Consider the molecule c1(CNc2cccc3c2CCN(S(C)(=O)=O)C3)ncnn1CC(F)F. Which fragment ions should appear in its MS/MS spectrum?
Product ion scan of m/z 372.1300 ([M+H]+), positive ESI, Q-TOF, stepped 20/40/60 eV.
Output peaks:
134.053:100[C4H6F2N3+] 159.092:64[C10H11N2+] 372.131:61[C15H20F2N5O2S+] 239.085:43[C11H15N2O2S+] 144.069:20 132.081:19[C9H10N+] 133.089:17 117.058:5
CCS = 172.9
